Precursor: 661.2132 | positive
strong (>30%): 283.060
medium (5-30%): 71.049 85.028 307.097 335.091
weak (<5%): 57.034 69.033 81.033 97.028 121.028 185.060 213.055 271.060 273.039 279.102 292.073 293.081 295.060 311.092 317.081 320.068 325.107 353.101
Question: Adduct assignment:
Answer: [M+H]+
Question: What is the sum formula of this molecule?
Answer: C32H36O15
Question: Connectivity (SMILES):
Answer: CC1OC(OCC2OC(OCC3(C)C=Cc4c(cc5occ(-c6ccc(O)cc6)c(=O)c5c4O)O3)C(O)C(O)C2O)C(O)C(O)C1O
Question: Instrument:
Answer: Orbitrap ID-X
Question: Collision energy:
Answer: NCE 60%
